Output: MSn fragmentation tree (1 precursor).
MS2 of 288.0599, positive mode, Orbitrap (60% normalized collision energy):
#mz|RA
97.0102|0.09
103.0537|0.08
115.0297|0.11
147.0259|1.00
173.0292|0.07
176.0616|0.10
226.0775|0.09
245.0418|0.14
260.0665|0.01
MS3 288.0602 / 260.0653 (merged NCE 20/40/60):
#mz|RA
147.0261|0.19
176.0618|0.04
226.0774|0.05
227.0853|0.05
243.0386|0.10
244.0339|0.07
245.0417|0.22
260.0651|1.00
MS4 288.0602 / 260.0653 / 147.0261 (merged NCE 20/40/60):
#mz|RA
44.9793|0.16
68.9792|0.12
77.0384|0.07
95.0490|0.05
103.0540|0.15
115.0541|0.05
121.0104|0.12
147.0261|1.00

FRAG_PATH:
C14H11FN3OS+, minus CO gives C13H11FN3S+, minus C4H4FN3 gives C9H7S+
Q: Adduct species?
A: [M+H-H2O]+
Q: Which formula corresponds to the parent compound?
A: C14H12FN3O2S
Q: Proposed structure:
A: n1cc(F)cnc1NCC(O)(c1ccoc1)c1cccs1
